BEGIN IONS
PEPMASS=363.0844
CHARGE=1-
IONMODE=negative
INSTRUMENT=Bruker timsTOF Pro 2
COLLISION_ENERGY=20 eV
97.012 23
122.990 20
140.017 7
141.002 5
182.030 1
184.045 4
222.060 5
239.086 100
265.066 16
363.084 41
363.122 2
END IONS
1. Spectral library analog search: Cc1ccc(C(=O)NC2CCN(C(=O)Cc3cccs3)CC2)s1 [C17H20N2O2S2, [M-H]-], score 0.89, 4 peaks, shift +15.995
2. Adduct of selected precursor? [M-H]-
3. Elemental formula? C17H20N2O3S2
4. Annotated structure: O=C(Cc1cccs1)NCC1CN(C(=O)Cc2cccs2)CCO1
